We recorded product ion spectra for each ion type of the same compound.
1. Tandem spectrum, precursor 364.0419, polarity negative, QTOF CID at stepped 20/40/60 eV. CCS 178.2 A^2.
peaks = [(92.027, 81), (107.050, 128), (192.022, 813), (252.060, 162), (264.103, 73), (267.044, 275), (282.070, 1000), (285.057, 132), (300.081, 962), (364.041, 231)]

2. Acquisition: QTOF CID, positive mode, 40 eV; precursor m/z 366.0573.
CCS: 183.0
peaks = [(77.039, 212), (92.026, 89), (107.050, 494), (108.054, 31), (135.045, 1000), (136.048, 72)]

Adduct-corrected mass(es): 365.0492 from 364.0419 as [M-H]-, 365.0500 from 366.0573 as [M+H]+.
Best-fit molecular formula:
C17H16ClNO4S
Q: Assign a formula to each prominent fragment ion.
from the [M+H]+ precursor, 135.045 C8H7O2+; 107.050 C7H7O+; 77.039 C6H5+
Structure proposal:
COc1cccc(C(=O)N(C)C2CS(=O)(=O)c3ccc(Cl)cc32)c1
